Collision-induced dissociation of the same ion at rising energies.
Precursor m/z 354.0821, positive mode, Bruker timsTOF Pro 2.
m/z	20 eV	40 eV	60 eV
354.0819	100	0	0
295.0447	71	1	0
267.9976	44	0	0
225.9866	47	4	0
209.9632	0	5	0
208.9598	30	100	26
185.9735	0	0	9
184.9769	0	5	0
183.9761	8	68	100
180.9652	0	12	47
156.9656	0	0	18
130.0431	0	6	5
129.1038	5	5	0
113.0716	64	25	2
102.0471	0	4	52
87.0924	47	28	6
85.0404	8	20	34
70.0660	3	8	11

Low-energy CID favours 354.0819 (C15H21BrN3O2+), whereas high-energy CID favours 183.9761 (C7H7BrN+).
- Ion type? [M+H]+
- Which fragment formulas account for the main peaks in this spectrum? 295.0447 C13H16BrN2O+; 267.9976 C11H11BrNO2+; 225.9866 C9H9BrNO+; 208.9598 C9H6BrO+; 183.9761 C7H7BrN+; 180.9652 C8H6Br+; 156.9656 C6H6Br+; 113.0716 C5H9N2O+
- Candidate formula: C15H20BrN3O2
- Structure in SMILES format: CC(=O)NC(CC(=O)N1CCC(N)C1)c1ccc(Br)cc1
